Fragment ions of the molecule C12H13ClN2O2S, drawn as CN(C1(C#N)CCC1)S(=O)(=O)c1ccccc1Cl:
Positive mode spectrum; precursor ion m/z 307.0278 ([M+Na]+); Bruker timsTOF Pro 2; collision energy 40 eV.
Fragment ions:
82.0657:6[C5H8N+] 111.0001:100[C6H4Cl+] 114.0034:7 139.0059:26 158.9624:6 158.9669:43[C6H4ClOS+] 174.9622:69[C6H4ClO2S+] 230.0000:8 258.0393:18 260.0271:9
